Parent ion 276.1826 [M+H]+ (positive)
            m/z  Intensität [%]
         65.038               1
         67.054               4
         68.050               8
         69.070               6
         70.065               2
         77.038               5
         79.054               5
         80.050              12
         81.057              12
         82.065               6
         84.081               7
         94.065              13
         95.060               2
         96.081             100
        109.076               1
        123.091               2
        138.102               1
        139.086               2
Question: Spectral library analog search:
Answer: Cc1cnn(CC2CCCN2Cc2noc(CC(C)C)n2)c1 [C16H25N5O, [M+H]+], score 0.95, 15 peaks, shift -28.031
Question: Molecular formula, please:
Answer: C14H21N5O
Question: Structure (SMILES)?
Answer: CC(C)c1nc(CN2CCCC2Cn2cccn2)no1
Question: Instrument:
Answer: Bruker timsTOF Pro 2
Question: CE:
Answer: 60 eV
Question: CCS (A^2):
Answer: 163.6
